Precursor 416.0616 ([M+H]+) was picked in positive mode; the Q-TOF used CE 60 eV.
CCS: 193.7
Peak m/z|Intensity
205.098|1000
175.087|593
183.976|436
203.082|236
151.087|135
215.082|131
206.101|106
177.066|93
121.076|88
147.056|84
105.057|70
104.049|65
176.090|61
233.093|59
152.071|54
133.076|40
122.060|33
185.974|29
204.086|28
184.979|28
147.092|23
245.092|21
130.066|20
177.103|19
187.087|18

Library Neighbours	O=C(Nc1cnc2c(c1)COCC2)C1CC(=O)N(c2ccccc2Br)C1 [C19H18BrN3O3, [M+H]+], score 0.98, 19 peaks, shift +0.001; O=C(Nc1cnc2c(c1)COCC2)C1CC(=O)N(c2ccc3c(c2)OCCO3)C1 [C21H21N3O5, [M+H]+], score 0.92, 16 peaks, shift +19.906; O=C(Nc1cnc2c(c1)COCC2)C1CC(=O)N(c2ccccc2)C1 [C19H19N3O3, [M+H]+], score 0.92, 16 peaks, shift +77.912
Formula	C19H18BrN3O3
Smiles	O=C(Nc1cnc2c(c1)COCC2)C1CC(=O)N(c2cccc(Br)c2)C1
